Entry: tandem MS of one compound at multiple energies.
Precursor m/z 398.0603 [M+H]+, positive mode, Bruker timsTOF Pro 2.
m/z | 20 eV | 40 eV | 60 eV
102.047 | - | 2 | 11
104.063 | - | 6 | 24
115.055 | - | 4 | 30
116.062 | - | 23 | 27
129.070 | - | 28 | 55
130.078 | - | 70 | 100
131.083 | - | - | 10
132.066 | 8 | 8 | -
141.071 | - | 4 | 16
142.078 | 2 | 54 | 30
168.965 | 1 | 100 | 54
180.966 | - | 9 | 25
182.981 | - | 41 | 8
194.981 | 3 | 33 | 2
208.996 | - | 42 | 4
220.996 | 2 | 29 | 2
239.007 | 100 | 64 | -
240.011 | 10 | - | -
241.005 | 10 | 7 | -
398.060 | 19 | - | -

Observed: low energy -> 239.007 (C11H12BrO+) base peak; high energy -> 130.078 (C10H10+) base peak.
fragments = 239.007 C11H12BrO+; 220.996 C11H10Br+; 208.996 C10H10Br+; 194.981 C9H8Br+; 182.981 C8H8Br+; 180.966 C8H6Br+; 168.965 C7H6Br+; 142.078 C11H10+
formula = C17H20BrNO5
smiles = O=C(O)C1CN(C(=O)C2(c3cccc(Br)c3)CCOCC2)CCO1
